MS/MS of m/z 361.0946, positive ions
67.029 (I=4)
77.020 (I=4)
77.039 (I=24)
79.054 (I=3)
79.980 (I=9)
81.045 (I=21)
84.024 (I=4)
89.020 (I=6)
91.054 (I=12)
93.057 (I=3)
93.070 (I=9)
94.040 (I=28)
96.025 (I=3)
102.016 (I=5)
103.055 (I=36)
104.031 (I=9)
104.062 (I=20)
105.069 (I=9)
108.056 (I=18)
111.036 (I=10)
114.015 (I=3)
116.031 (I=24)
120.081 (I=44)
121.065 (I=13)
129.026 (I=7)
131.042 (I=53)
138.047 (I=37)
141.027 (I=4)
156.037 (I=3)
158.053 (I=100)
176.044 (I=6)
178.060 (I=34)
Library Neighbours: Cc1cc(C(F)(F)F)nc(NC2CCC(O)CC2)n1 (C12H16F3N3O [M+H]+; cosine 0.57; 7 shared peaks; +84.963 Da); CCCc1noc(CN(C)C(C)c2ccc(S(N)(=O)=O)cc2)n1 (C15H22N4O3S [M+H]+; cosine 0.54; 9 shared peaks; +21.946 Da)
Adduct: [M+H]+
Candidate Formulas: C17H17N2O5P (-0.5 ppm), C13H22F2O5S2 (-1.0 ppm), C14H15F3N4O2S (+1.5 ppm), C18H18Cl2N4 (-9.8 ppm); 128 CHNOPSFCl formulas within 10 ppm
Formula: C14H15F3N4O2S
Fragments: 178.060 C6H7F3N3+, 108.056 C5H6N3+, 103.055 C8H7+, 81.045 C4H5N2+, 77.039 C6H5+
Diagnostic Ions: 91.054 = benzyl/tropylium; 77.039 = phenyl
Rdbe: 8
Groups: sulfonamide; benzene ring; pyrimidine; trifluoromethyl
Smiles: CC(c1ccc(S(N)(=O)=O)cc1)N(C)c1nccc(C(F)(F)F)n1
Instrument: Bruker timsTOF Pro 2
Collision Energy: 60 eV
Ccs: 181.0
